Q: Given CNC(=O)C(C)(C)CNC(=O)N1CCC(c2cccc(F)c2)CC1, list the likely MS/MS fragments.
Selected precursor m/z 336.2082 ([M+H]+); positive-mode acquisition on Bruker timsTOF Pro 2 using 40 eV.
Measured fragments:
```
98.061 28 <C5H8NO+>
109.046 19 <C7H6F+>
129.103 4 <C6H13N2O+>
135.061 18 <C9H8F+>
149.077 5 <C10H10F+>
157.098 13 <C7H13N2O2+>
163.093 63 <C11H12F+>
178.068 4 <C10H9FNO+>
178.103 7 <C11H13FN+>
180.119 56 <C11H15FN+>
206.098 100 <C12H13FNO+>
277.171 4 <C16H22FN2O+>
```
CCS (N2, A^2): 188.1
